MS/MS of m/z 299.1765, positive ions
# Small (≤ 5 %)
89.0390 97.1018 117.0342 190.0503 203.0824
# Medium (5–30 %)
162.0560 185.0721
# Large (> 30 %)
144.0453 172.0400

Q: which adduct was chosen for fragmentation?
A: [M+H]+
Q: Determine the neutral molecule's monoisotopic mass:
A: 298.1681
Q: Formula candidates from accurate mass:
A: C18H22N2O2 (+3.7 ppm), C13H23ClN6 (+6.5 ppm), C11H19FN8O (+8.8 ppm); 25 CHNOPSFCl formulas within 10 ppm
Q: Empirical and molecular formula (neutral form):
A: C18H22N2O2
Q: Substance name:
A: N-methyl-N-(2-methylcyclohexyl)-1-oxo-1,2-dihydroisoquinoline-3-carboxamide
Q: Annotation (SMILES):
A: CC1CCCCC1N(C)C(=O)c1cc2ccccc2c(=O)[nH]1
Q: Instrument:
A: Bruker timsTOF Pro 2
Q: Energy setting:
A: 40 eV
